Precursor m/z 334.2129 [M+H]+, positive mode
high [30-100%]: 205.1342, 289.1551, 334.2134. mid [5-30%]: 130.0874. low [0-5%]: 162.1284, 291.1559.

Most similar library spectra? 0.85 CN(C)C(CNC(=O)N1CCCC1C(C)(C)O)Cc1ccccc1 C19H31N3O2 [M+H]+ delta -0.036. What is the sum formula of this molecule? C18H27N3O3. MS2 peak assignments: 289.1551 C16H21N2O3+; 205.1342 C12H17N2O+; 130.0874 C6H12NO2+. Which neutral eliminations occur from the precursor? C2H7N (dimethylamine or ethylamine) to 289.1551. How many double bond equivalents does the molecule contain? 7. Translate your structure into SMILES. OC(=O)C1CCCN(C(=O)NC(Cc2ccccc2)CN(C)C)C1. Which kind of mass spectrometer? Bruker timsTOF Pro 2. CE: 20 eV. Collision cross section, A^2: 180.2.
